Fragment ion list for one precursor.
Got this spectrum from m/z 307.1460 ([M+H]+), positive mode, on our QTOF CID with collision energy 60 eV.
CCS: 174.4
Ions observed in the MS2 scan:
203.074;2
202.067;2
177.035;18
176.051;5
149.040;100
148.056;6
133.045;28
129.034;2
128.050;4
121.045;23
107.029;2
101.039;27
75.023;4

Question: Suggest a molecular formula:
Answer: C16H19FN2O3
Question: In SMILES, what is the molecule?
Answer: O=C(NCCN1CCOCC1)C1=Cc2cc(F)ccc2OC1
